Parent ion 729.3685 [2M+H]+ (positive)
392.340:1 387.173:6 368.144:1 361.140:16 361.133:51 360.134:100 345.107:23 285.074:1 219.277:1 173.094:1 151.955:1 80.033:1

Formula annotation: C19H28N2O3S
What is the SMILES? O=C(NCC1CCS(=O)(=O)CC1)N1CCCC1CCc1ccccc1
Instrument: Bruker timsTOF Pro 2
Collision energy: 60 eV
CCS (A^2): 251.2
